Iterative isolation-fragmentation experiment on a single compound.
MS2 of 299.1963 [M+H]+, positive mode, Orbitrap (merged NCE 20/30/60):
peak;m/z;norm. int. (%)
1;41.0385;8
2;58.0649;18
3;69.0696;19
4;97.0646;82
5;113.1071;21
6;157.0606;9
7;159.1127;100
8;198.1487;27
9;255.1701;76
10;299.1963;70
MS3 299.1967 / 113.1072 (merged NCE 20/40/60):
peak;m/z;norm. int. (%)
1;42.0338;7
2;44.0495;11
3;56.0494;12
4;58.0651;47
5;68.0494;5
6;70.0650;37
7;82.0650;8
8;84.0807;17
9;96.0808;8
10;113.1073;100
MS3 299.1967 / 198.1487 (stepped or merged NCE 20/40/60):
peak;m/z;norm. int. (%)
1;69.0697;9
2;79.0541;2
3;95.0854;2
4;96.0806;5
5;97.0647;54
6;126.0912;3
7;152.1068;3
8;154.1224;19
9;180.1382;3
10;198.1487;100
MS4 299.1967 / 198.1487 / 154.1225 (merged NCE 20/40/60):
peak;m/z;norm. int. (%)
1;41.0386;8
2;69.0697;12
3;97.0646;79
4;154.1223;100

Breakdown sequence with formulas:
C15H27N2O4+, minus C9H14O4 gives C6H13N2+
C15H27N2O4+, minus C4H7NO2 gives C11H20NO2+, minus C2H4O gives C9H16NO+
FORMULA: C15H26N2O4
SMILES: CC1OC(C)C(C(=O)N2CCCN(CC(=O)O)CC2)C1C
